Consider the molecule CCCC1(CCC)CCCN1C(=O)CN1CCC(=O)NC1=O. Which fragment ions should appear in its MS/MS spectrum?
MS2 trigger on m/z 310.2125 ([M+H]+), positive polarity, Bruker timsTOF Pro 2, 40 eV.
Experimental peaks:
+ (below 5%): 69.070, 156.175
++ (5-30%): 83.086, 97.101, 155.045
+++ (above 30% of base peak): 84.045, 127.051
CCS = 174.8
